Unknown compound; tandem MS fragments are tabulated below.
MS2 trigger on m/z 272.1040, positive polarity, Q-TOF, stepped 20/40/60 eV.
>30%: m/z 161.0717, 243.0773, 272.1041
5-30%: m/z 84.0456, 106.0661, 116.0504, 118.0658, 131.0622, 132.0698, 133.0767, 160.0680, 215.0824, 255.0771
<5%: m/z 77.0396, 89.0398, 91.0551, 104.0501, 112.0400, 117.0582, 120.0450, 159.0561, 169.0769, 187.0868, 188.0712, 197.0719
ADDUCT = [M+H]+
FORMULA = C14H13N3O3
SMILES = O=C1CC(C(=O)Nc2ccc(-c3cnco3)cc2)CN1
